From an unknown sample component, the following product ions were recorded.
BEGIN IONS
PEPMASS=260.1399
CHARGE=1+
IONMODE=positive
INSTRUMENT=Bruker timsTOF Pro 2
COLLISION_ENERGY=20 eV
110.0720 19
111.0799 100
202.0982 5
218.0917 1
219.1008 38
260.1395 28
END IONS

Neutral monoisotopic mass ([M+H]+): 260.1399 - 1.0073 = 259.1326 Da
Taking C14H17N3O2 from the 12 candidates at 10 ppm (+2.1 ppm error, RDBE 8).
Fragment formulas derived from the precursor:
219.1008 C11H13N3O2+, loss of C3H5
202.0982 C11H12N3O+, loss of C3H6O
111.0799 C7H11O+, loss of C7H7N3O
110.0720 C5H8N3+, loss of C9H10O2
Give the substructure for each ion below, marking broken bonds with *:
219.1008 *Oc1ccc(OCc2nnc(C)n2C)cc1
202.0982 *c1ccc(OCc2nnc(C)n2C)cc1
110.0720 *Cc1nnc(C)n1C
Assigned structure C=CCOc1ccc(OCc2nnc(C)n2C)cc1; molecular formula C14H17N3O2.
